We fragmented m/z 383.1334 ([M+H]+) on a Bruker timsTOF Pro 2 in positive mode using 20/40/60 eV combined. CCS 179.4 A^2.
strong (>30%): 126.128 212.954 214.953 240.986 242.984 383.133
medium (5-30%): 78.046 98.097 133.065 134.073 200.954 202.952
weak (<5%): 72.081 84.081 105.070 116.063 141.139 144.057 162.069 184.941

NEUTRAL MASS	382.1256
PRECURSOR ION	C18H28BrN2O2+
FRAGMENTS	240.986 C10H10BrO2+, 212.954 C8H6BrO2+, 200.954 C7H6BrO2+, 134.073 C9H10O+, 126.128 C8H16N+
DIAGNOSTIC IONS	84.081 = tetrahydropyridinium (piperidine type)
FORMULA	C18H27BrN2O2
RDBE	6
GROUPS	secondary amine, tertiary amine, benzene ring, piperidine, aryl bromide
SMILES	CCCN1CCC(NCc2cc(Br)c3c(c2)OCCCO3)CC1
